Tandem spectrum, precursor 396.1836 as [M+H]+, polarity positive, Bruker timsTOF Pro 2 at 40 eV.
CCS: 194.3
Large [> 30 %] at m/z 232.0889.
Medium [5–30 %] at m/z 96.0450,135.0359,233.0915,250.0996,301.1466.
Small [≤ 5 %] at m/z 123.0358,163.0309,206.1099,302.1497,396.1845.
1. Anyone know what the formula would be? C21H22FN5O2
2. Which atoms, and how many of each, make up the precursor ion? C21H23FN5O2+
3. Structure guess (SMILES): C(C)Cc1nc(C(=O)N2CCC(Oc3cccnc3)C2)nn1-c1ccccc1F
4. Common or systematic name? 3-({1-[1-(2-fluorophenyl)-5-propyl-1H-1,2,4-triazole-3-carbonyl]pyrrolidin-3-yl}oxy)pyridine
